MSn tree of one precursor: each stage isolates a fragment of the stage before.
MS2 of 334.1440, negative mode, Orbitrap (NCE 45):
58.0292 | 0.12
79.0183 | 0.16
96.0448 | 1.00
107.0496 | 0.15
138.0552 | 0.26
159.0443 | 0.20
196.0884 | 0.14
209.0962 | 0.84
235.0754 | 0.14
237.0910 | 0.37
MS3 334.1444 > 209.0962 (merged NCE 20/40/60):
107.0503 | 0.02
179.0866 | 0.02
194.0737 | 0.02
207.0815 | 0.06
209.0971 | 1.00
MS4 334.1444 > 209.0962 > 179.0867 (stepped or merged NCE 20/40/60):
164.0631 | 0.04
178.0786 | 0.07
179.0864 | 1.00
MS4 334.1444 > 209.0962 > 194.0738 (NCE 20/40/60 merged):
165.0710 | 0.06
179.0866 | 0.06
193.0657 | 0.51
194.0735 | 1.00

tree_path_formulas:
C21H20NO3- -(C6H7NO2)-> C15H13O- -(CH2O)-> C14H11-
C21H20NO3- -(C6H7NO2)-> C15H13O- -(CH3)-> C14H10O-
ADDUCT: [M-H]-
FORMULA: C21H21NO3
SMILES: Cc1ccc(O)c(C(CC(=O)NCc2ccco2)c2ccccc2)c1
